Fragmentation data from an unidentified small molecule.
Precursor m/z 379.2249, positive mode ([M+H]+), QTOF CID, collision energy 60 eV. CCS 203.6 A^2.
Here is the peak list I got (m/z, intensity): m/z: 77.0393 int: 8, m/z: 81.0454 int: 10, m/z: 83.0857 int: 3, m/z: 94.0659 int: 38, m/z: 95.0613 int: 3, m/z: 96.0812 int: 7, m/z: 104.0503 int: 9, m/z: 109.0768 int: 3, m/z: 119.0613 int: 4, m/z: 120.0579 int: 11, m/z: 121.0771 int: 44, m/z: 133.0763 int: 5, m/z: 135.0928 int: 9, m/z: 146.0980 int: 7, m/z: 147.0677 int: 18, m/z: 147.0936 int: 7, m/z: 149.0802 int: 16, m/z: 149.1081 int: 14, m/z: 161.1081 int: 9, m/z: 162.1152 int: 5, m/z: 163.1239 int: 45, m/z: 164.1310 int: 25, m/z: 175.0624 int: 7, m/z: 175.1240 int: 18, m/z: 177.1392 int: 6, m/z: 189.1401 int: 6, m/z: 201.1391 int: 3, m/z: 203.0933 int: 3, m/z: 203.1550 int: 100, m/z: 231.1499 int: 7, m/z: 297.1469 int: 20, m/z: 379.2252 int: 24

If [M+H]+ is correct, the neutral compound is 379.2249 - 1.0073 = 378.2176 Da.
My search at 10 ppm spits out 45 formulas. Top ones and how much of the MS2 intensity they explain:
C18H27FN6O2 -0.9 ppm, 96%
C21H26N6O +2.2 ppm, 97%
C19H31N4O2P -2.2 ppm, 97%
C20H31ClN4O -2.7 ppm, 97%
C20H30N2O5 +5.7 ppm, 97%
Fragments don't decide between C21H26N6O and C20H30N2O5 here. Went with C21H26N6O (+2.2 ppm, RDBE 12).
Assigned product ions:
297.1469 C15H17N6O+, loss of C6H10
203.1550 C13H19N2+, loss of C8H8N4O
175.1240 C11H15N2+, loss of C10H12N4O
164.1310 C10H16N2+, loss of C11H11N4O
163.1239 C10H15N2+, loss of C11H12N4O
149.1081 C9H13N2+, loss of C12H14N4O
147.0677 C7H7N4+, loss of C14H20N2O
121.0771 C7H9N2+, loss of C14H18N4O
120.0579 C6H6N3+, loss of C15H21N3O
Correct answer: Cc1n[nH]c2ncc(NC(=O)C3CCn4c(cnc4C4CCCCC4)C3)cc12 with formula C21H26N6O
